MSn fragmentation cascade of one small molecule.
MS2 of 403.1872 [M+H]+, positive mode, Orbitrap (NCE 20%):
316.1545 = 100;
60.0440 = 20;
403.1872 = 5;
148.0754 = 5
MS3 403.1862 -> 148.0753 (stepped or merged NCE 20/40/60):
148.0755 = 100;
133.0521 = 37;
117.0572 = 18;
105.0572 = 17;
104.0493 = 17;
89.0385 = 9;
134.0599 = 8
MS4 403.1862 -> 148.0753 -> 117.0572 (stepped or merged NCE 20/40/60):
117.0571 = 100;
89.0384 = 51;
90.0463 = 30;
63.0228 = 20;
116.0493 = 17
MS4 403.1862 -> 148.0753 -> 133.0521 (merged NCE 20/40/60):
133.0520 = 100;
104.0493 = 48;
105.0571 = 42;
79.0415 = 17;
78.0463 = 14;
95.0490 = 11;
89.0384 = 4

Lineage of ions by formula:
C21H27N2O6+ -(C12H17NO5)-> C9H10NO+ -(CH3O)-> C8H7N+
C21H27N2O6+ -(C12H17NO5)-> C9H10NO+ -(CH3)-> C8H7NO+
Formula: C21H26N2O6
Class: Phenylpropanoids and polyketides / Stilbenes
Name: Ombrabulin
Smiles: COc1ccc(C=Cc2cc(OC)c(OC)c(OC)c2)cc1NC(=O)C(N)CO
